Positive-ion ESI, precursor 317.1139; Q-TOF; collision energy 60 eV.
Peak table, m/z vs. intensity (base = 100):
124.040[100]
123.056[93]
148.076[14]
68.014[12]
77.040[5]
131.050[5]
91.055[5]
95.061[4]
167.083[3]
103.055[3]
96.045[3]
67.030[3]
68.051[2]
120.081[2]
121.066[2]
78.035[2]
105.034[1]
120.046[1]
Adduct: [M+H]+
Neutral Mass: 316.1059
Precursor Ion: C16H17N2O5+
Formula: C16H16N2O5
Rdbe: 10
Groups: carboxylic acid; amide; benzene ring
Smiles: CCc1ocnc1C(=O)N1CCOc2ccccc2C1C(=O)O
